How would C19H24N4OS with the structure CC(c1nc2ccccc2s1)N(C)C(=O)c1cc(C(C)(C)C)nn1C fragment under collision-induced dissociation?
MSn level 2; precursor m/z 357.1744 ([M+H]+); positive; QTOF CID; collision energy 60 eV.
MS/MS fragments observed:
large [30-100%]: 162.038 [C9H8NS+]; 109.011; 165.103 [C9H13N2O+]
medium [5-30%]: 122.084 [C7H10N2+]; 136.022 [C7H6NS+]; 121.077 [C7H9N2+]; 83.061 [C4H7N2+]; 81.046 [C4H5N2+]
small [0-5%]: 180.114 [C9H14N3O+]
Ion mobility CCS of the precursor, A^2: 189.3
